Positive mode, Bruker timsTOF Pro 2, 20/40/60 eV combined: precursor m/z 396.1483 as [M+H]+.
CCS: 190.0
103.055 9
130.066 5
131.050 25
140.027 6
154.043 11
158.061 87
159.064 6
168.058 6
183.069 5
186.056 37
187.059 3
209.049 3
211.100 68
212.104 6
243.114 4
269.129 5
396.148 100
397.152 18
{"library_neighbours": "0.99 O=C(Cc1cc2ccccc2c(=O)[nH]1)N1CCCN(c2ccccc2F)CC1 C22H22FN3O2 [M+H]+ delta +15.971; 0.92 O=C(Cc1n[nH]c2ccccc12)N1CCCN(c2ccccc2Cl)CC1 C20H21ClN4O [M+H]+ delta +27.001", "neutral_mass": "395.1401", "candidate_formulas": "C22H22ClN3O2 (+2.5 ppm), C15H18F5N5O2 (+7.5 ppm), C22H19F2N3O2 (-8.9 ppm), C18H18ClN9 (+9.2 ppm); 124 CHNOPSFCl formulas within 10 ppm", "formula": "C22H22ClN3O2", "fragments": "211.100 C11H16ClN2+, 186.056 C11H8NO2+, 158.061 C10H8NO+, 154.043 C8H9ClN+, 103.055 C8H7+", "smiles": "O=C(Cc1cc2ccccc2c(=O)[nH]1)N1CCCN(c2ccccc2Cl)CC1"}
